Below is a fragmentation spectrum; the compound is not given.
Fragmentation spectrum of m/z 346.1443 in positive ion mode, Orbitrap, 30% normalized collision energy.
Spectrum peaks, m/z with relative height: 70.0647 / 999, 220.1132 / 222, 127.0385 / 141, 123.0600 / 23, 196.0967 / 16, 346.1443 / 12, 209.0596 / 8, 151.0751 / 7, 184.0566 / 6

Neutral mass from [M+H]+: 346.1443 - 1.0073 = 345.1370 Da.
formula_candidates=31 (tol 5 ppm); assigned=C19H20FNO4; error=-1.8 ppm; rdbe=10
Product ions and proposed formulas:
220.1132 C13H15FNO+, loss of C6H6O3
127.0385 C6H7O3+, loss of C13H14FNO
70.0647 C4H8N+, loss of C15H13FO4; pyrrolinium (proline/pyrrolidine immonium)
Proposed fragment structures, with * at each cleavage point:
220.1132 *C1CCN(C(=O)CCc2ccccc2F)C1
127.0385 *Oc1cc(C)oc(=O)c1
70.0647 *C1CCN(*)C1
Verdict: Cc1cc(OC2CCN(C(=O)CCc3ccccc3F)C2)cc(=O)o1 (formula C19H20FNO4).
